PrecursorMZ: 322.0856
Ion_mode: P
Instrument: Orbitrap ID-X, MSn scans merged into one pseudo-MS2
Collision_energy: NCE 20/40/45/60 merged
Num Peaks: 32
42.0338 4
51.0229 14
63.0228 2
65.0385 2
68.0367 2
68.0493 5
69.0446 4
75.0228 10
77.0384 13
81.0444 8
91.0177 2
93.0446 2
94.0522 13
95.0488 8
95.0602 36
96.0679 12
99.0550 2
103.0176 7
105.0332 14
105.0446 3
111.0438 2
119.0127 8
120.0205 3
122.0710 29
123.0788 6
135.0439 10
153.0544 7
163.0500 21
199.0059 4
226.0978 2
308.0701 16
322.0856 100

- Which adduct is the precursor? [M+H]+
- What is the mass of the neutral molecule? 321.0783
- Formulas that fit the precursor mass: C14H15N3O4S (0.0 ppm), C13H17ClFNO5 (+1.2 ppm), C6H15Cl2F2N9 (-3.8 ppm); 37 CHNOPSFCl formulas within 5 ppm
- From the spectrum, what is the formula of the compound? C14H15N3O4S
- What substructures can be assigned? ester; methoxy; sulfonamide; benzene ring; pyrazole
- Report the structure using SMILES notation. COC(=O)c1ccc(S(=O)(=O)N2CCn3nccc3C2)cc1
